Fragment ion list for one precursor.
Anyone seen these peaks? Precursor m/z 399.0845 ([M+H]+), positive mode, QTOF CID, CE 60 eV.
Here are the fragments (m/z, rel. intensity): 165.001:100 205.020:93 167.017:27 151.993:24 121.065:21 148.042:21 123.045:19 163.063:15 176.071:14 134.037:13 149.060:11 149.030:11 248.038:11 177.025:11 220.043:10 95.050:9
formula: C20H18N2O3S2
name: 4-[2-(2,3-dimethoxyphenyl)-1,3-thiazole-4-carbonyl]-3,4-dihydro-2H-1,4-benzothiazine
smiles: COc1cccc(-c2nc(C(=O)N3CCSc4ccccc43)cs2)c1OC
